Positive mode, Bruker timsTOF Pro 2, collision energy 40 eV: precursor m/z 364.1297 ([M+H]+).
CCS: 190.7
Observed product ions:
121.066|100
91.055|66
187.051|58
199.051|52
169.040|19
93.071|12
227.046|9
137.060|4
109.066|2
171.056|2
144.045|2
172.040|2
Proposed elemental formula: C20H17N3O4
Molecular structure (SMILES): COc1ccccc1CNC(=O)Cn1cnc2c(oc3ccccc32)c1=O
